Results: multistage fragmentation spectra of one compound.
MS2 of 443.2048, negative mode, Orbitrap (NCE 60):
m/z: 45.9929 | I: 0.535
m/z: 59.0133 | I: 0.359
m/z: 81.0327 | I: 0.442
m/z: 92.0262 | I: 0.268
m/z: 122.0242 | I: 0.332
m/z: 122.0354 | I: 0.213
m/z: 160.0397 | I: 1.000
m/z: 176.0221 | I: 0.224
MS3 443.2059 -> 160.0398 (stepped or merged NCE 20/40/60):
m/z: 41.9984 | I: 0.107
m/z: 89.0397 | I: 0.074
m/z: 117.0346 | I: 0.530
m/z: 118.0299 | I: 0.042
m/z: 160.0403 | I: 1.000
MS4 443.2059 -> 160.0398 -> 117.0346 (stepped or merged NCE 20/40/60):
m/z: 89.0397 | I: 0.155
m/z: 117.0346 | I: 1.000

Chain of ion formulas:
C21H27N6O5- -(C12H21N5O3)-> C9H6NO2- -(CHNO)-> C8H5O-
- Ionization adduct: [M-H]-
- Suggest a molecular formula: C21H28N6O5
- What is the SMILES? CCC(NC(=O)Nc1cnn(CC(=O)N2CC(C)OC(C)C2)c1)c1cccc([N+](=O)[O-])c1
